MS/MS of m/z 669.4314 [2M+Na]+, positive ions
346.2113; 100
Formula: C17H29N3O3
Precursor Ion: C34H58N6NaO6+
Fragments: 346.2113 C17H29N3NaO3+
Rdbe: 5
Instrument: Bruker timsTOF Pro 2
Collision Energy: 20 eV
Ccs: 253.4
